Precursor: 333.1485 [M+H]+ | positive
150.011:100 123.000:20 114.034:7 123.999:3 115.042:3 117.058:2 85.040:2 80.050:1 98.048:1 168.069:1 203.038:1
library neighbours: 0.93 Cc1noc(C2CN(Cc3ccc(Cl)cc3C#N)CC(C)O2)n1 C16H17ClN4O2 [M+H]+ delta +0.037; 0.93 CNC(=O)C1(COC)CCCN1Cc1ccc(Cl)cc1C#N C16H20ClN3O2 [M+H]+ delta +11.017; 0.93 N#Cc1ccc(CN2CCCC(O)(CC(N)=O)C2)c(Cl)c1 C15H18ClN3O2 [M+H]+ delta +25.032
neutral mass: 332.1404
formula: C17H21ClN4O
fragments: 150.011 C8H5ClN+; 123.000 C7H4Cl+; 114.034 C8H4N+
rdbe: 9
smiles: CC(C)N1C(=O)NC2CN(Cc3ccc(Cl)cc3C#N)CCC21
name: 2-{[(3aR,7aS)-2-oxo-1-(propan-2-yl)-octahydro-1H-imidazo[4,5-c]pyridin-5-yl]methyl}-5-chlorobenzonitrile
instrument: Bruker timsTOF Pro 2
collision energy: 60 eV
ccs: 171.9
